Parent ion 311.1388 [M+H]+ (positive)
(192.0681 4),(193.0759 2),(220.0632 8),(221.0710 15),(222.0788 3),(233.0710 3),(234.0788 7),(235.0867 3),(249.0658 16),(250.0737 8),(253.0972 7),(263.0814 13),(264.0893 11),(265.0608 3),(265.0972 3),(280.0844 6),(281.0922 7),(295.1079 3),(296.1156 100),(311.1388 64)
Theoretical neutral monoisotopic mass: 310.1317. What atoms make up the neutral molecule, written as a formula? C18H18N2O3. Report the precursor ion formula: C18H19N2O3+. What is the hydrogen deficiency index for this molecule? 11. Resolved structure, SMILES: COc1ccc(-c2ccnc3c(OC)ccc(N)c23)cc1OC. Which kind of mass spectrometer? Orbitrap ID-X, MSn scans merged into one pseudo-MS2. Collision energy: stepped or merged NCE 20/40/45/60.
